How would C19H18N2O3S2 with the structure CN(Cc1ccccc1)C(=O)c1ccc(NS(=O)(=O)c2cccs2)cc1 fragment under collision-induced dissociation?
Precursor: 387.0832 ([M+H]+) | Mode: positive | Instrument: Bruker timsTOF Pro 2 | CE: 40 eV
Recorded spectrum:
91.0546 100
119.0374 2
132.0689 4
146.9581 3
181.9918 6
210.0922 8
240.1264 2
265.9950 22
279.0259 5
Ion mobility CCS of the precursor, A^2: 195.0
